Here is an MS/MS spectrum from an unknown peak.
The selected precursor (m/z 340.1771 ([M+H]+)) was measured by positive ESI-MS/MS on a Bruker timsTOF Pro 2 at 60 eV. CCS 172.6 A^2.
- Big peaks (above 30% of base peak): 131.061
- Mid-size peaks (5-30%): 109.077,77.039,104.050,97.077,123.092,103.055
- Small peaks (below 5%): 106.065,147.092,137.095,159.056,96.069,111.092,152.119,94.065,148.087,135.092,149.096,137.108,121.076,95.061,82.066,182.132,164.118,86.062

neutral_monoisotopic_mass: 339.1695
Looking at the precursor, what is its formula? C18H22N5O2+
Dominant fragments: 131.061 C8H7N2+, 109.077 C6H9N2+, 104.050 C7H6N+, 97.077 C5H9N2+, 77.039 C6H5+
Label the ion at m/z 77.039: C6H5+
Suggest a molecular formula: C18H21N5O2
In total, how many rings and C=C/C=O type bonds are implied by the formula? 11
What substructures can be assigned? amide; benzene ring; pyrazole
Translate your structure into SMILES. Cc1nn(C)cc1C1OCCC1NC(=O)Cc1ccc2cn[nH]c2c1
